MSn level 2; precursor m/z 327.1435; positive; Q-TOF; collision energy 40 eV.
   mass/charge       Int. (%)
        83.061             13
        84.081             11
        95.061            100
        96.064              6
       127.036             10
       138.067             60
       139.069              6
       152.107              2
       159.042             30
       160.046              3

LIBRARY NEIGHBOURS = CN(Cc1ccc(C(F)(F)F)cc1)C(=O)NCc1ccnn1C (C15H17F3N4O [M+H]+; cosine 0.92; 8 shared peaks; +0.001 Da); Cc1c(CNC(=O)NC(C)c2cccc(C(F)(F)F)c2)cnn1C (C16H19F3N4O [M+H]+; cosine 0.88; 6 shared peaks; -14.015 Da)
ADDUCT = [M+H]+
NEUTRAL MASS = 326.1354
FORMULA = C15H17F3N4O
NAME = 1-methyl-3-[(1-methyl-1H-pyrazol-4-yl)methyl]-1-{[4-(trifluoromethyl)phenyl]methyl}urea
SMILES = CN(Cc1ccc(C(F)(F)F)cc1)C(=O)NCc1cnn(C)c1
